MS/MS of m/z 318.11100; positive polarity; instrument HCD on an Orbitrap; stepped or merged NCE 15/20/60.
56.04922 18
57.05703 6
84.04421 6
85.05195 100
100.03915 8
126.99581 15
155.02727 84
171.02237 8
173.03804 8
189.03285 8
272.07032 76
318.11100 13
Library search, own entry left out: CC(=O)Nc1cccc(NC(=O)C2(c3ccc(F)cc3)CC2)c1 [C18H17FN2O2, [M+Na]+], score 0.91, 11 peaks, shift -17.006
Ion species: [M+H]+
State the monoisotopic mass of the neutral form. 317.1045
Candidate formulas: C10H21F2N3O2S2 (-1.9 ppm), C12H19N3O5S (-2.6 ppm), C18H14F3NO (+3.1 ppm); 30 CHNOPSFCl formulas within 5 ppm
MolecularFormula: C12H19N3O5S
Looking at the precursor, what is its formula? C12H20N3O5S+
Structure, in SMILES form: CCOC(=O)c1cn(CC)nc1S(=O)(=O)N1CCOCC1
